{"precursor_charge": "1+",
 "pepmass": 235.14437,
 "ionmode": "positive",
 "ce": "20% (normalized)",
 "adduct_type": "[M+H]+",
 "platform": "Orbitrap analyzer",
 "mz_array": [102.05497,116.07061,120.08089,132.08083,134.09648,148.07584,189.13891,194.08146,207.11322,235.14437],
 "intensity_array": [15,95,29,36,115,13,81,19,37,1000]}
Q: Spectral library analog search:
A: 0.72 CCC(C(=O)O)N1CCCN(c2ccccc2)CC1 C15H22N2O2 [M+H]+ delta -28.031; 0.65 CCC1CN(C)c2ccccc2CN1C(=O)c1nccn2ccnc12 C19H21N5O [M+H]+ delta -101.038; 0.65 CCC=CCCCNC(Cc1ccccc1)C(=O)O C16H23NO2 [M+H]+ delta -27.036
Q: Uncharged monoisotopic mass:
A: 234.1368
Q: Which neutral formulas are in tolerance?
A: C13H18N2O2 (+1.1 ppm), C6H18N8S (-1.8 ppm), C10H19FN2O3 (-3.7 ppm), C8H19ClN6 (+4.8 ppm)
Q: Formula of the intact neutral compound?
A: C13H18N2O2
Q: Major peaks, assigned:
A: 189.13891 C12H17N2+, 134.09648 C9H12N+, 116.07061 C5H10NO2+
Q: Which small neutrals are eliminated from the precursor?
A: CH2O2 (formic acid (or H2O + CO)) to 189.13891
Q: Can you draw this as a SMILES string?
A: N1(c2ccccc2)CCCN(CC(=O)O)CC1
